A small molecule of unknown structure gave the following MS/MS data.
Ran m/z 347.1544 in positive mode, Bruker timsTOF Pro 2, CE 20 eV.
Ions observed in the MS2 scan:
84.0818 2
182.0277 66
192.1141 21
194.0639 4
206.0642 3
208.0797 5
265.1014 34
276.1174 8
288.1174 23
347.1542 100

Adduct [M+H]+ -> M = 347.1544 - 1.0073 = 346.1471 Da
Entry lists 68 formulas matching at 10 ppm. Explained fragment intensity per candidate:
C10H22N10S2 +0.3 ppm, 100%
C12H17F3N8O -1.8 ppm, 100%
C17H22N4O2S +2.2 ppm, 100%
C13H22N4O7 -5.0 ppm, 100%
C17H22N4O2S or C10H22N10S2? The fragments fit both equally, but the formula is C17H22N4O2S (+2.2 ppm, RDBE 9).
Candidate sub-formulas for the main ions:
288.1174 C15H18N3OS+, loss of C2H5NO
276.1174 C14H18N3OS+, loss of C3H5NO
265.1014 C13H17N2O2S+, loss of C4H6N2
208.0797 C11H14NOS+, loss of C6H9N3O
194.0639 C10H12NOS+, loss of C7H11N3O
192.1141 C10H14N3O+, loss of C7H9NOS
182.0277 C8H8NO2S+, loss of C9H15N3
Our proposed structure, CC(=O)NCc1ccc(C(=O)N2CCCC(n3cc(C)cn3)C2)s1, matches the formula C17H22N4O2S.
